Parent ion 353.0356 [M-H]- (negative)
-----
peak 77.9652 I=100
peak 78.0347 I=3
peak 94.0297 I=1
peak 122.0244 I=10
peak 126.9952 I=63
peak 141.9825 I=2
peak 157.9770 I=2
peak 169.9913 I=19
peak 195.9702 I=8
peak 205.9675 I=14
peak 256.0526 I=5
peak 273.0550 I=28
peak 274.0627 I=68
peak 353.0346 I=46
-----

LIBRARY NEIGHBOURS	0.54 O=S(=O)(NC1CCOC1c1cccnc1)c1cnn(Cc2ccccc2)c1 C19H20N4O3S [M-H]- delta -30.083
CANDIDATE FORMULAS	C9H7F5N8S (-1.6 ppm), C21H7FN2O3 (-3.4 ppm), C15H15ClN2O4S (-3.5 ppm), C19H6F4N2O (+3.5 ppm), C18H17Cl2FS (+4.7 ppm); 75 CHNOPSFCl formulas within 5 ppm
FORMULA	C15H15ClN2O4S
FRAGMENTS	274.0627 C15H13ClNO2-; 126.9952 C6H4ClO-; 77.9652 NO2S-
CLASS	Benzene and substituted derivatives / Anilides
SMILES	Cc1cccc(C)c1NC(=O)c1cc(S(N)(=O)=O)c(Cl)cc1O
NAME	Xipamide
INSTRUMENT	Orbitrap ID-X
COLLISION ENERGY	45% (normalized)
